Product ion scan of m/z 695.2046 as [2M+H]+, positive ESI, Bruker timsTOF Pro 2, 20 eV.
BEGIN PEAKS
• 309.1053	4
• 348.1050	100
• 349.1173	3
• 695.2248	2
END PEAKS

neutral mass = 347.0981
formula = C15H16F3NO5
fragments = 348.1050 C15H17F3NO5+
